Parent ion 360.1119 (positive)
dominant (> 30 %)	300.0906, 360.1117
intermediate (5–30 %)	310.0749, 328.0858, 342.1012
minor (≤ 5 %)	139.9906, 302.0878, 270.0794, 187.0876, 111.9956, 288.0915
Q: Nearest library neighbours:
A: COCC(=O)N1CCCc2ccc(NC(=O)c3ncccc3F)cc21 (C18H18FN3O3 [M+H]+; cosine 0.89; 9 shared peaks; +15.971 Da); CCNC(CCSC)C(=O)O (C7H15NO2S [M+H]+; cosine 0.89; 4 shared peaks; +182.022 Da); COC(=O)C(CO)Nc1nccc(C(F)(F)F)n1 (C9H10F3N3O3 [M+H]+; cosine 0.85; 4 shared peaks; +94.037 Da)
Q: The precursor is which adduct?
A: [M+H]+
Q: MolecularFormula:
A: C18H18ClN3O3
Q: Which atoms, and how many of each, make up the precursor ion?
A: C18H19ClN3O3+
Q: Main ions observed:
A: 342.1012 C18H17ClN3O2+; 328.0858 C17H15ClN3O2+; 310.0749 C17H13ClN3O+; 300.0906 C16H15ClN3O+; 139.9906 C6H3ClNO+
Q: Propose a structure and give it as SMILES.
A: C1CCN(C(=O)COC)c2cc(NC(=O)c3cc(Cl)ccn3)ccc21
Q: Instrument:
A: Bruker timsTOF Pro 2
Q: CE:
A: 20 eV
Q: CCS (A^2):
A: 186.9
